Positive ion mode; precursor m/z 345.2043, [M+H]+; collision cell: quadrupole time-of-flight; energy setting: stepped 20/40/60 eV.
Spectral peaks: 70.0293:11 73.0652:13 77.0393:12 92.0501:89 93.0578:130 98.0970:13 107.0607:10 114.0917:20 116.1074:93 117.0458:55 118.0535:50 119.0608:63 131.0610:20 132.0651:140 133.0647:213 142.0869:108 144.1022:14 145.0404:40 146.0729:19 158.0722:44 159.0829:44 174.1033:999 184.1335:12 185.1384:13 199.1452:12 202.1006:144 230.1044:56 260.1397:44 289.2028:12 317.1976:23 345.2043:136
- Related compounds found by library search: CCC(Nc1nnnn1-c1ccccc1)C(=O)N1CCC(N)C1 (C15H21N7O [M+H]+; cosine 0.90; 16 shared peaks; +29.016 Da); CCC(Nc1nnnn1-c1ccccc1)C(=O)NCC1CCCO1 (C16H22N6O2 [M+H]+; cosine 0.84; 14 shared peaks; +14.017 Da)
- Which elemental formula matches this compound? C17H24N6O2
- Exercise: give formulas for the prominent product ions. 230.1044 C11H12N5O+; 142.0869 C7H12NO2+; 116.1074 C6H14NO+; 93.0578 C6H7N+; 92.0501 C6H6N+
- DBE: 9
- Predicted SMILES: CC1(C)CN(C(=O)C(CC)Nc2nnnn2-c2ccccc2)CCO1
